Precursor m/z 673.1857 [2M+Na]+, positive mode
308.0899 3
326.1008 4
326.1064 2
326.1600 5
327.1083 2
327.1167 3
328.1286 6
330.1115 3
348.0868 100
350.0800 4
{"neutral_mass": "325.0984", "formula": "C15H19NO5S", "instrument": "Bruker timsTOF Pro 2", "collision_energy": "40 eV", "ccs": "237.5"}
